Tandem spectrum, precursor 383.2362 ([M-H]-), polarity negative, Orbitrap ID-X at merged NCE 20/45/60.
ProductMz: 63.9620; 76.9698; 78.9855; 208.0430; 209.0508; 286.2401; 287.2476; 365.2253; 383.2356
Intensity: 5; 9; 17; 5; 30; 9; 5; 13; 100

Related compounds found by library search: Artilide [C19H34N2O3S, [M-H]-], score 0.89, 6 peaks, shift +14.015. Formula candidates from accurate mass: C15H37ClN6OS (-0.9 ppm), C18H38FO5P (-1.6 ppm), C20H36N2O3S (-3.1 ppm); 24 CHNOPSFCl formulas within 5 ppm. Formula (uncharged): C20H36N2O3S. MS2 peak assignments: 365.2253 C20H33N2O2S-; 287.2476 C19H31N2-; 209.0508 C10H11NO2S-; 208.0430 C10H10NO2S-; 78.9855 CH3O2S-; 76.9698 CHO2S-; 63.9620 O2S-. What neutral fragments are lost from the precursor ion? H2O (water) to 365.2253. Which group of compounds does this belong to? Phenylbutylamines. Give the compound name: Ibutilide. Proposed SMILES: CCCCCCCN(CC)CCCC(O)c1ccc(NS(C)(=O)=O)cc1.
